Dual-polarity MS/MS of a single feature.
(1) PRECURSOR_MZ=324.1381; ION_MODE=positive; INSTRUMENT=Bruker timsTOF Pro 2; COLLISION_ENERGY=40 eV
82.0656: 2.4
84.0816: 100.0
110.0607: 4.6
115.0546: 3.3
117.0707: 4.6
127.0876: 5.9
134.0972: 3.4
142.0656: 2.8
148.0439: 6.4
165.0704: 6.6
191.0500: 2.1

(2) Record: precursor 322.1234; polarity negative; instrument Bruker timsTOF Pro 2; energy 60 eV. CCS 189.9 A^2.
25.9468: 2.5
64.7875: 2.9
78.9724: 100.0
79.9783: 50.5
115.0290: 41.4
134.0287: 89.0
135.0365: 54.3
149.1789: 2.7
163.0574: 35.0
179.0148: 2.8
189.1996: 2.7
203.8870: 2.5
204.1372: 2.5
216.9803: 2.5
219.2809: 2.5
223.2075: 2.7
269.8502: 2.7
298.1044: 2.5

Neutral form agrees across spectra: 323.1308 from 324.1381 as [M+H]+, 323.1307 from 322.1234 as [M-H]-.
- Assigned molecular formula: C15H21N3O3S
- Note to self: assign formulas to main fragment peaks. from the [M-H]- precursor, 135.0365 C4H9NO2S-, 134.0287 C4H8NO2S-, 78.9724 HNO2S-
- Proposed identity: N-(2-phenylprop-2-en-1-yl)-3-sulfamoylpiperidine-1-carboxamide
- Structural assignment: C=C(CNC(=O)N1CCCC(S(N)(=O)=O)C1)c1ccccc1
